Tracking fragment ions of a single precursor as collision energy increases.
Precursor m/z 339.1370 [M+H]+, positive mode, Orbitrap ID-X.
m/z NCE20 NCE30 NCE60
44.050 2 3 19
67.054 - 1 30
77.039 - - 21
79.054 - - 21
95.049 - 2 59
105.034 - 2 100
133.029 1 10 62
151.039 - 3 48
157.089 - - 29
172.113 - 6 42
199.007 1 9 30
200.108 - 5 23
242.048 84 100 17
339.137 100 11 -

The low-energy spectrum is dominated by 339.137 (C16H23N2O4S+), the high-energy spectrum by 105.034 (C7H5O+).
Interpreted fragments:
242.048 C10H12NO4S+; 200.108 C13H14NO+; 199.007 C8H7O4S+; 172.113 C12H14N+; 157.089 C11H11N+; 133.029 C8H5O2+; 105.034 C7H5O+; 95.049 C6H7O+
Neutral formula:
C16H22N2O4S
Connectivity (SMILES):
C=C1CCN(C(=O)c2ccc(OC)c(S(=O)(=O)N(C)C)c2)CC1
